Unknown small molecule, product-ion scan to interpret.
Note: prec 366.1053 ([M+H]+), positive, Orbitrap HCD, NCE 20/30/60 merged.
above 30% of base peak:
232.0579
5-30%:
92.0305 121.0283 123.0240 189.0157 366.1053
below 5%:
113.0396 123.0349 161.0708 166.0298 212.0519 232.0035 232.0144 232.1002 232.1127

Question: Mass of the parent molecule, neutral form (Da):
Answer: 365.0987
Question: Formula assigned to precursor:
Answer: C17H15F3N3O3+
Question: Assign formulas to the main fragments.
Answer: 232.0579 C10H9F3NO2+; 212.0519 C10H8F2NO2+; 189.0157 C8H4F3O2+; 166.0298 C8H5FNO2+; 123.0240 C7H4FO+; 121.0283 C7H5O2+
Question: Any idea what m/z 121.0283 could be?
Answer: C7H5O2+
Question: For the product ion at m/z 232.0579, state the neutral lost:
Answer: C7H6N2O
Question: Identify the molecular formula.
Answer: C17H14F3N3O3
Question: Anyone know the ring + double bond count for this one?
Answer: 11
Question: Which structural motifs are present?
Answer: amide, benzene ring, furan, pyrazole, trifluoromethyl
Question: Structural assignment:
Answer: O=C(NCCn1cc(-c2ccco2)cn1)c1ccccc1OC(F)(F)F
